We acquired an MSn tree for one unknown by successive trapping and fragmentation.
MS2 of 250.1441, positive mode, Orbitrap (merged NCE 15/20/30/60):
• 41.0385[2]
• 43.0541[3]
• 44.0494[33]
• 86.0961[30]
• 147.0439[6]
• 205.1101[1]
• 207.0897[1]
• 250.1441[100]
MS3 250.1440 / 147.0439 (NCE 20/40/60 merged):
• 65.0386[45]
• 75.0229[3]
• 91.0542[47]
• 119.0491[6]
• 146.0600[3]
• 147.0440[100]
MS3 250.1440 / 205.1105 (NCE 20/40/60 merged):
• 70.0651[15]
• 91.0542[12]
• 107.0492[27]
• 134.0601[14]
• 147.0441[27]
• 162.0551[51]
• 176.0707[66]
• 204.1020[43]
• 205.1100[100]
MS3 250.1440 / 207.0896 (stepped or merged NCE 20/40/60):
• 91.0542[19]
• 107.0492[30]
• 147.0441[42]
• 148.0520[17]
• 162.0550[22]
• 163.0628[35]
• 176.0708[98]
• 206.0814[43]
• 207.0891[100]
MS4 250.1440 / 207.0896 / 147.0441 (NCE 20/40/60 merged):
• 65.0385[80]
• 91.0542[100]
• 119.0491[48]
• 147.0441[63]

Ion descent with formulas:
C14H20NO3+, minus C5H13NO gives C9H7O2+
C14H20NO3+, minus C2H5O gives C12H15NO2+
C14H20NO3+, minus C3H7 gives C11H13NO3+, minus C2H6NO gives C9H7O2+
ADDUCT: [M+H]+
FORMULA: C14H19NO3
NAME: (4aR,10bR)-rel-4-Propyl-2,3,4,4a,5,10b-hexahydrochromeno[4,3-b][1,4]oxazin-9-ol
SMILES: CCCN1CCOC2c3cc(O)ccc3OCC21
